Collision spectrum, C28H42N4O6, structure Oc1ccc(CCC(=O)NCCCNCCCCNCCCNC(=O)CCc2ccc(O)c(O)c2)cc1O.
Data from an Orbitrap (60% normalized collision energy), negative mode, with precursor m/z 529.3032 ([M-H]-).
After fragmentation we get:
m/e;Abund (%)
58.0292;35.4
109.0288;14.9
115.0870;15.8
121.0288;94.2
137.0600;14.2
163.0392;14.4
198.1600;4.9
226.1911;4.4
243.2180;36.0
285.2284;23.3
365.2547;100.0
407.2655;27.2
